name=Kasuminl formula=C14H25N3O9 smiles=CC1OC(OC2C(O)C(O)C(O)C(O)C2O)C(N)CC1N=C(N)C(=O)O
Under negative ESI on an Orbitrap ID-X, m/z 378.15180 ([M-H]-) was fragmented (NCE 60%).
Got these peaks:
Product m/z & rel_int & assignment \\
44.99760 & 0.23 & CHO2- \\
55.01828 & 0.21 & C3H3O- \\
57.03387 & 0.31 &  \\
59.01315 & 0.55 & C2H3O2- \\
69.03387 & 0.37 &  \\
71.01311 & 0.47 &  \\
73.02876 & 0.64 &  \\
83.01305 & 0.37 &  \\
85.02872 & 1.00 &  \\
87.00795 & 0.66 &  \\
97.02874 & 0.35 &  \\
99.00796 & 0.33 &  \\
101.02362 & 0.39 &  \\
110.06032 & 0.90 &  \\
125.02347 & 0.37 &  \\
161.04452 & 0.42 &  \\
